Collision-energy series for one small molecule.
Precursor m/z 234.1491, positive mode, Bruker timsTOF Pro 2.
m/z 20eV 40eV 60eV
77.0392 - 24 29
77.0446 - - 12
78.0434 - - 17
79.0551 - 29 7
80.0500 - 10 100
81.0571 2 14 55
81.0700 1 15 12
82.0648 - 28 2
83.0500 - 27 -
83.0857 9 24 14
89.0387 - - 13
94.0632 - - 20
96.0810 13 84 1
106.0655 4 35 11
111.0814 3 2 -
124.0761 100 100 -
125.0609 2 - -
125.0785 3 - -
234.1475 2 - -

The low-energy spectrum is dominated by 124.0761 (C7H10NO+), the high-energy spectrum by 80.0500 (C5H6N+).
adduct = [M+H-CH3OH]+
formula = C15H23NO3
smiles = COCC(NC(=O)CC1CCCC1)c1ccc(C)o1
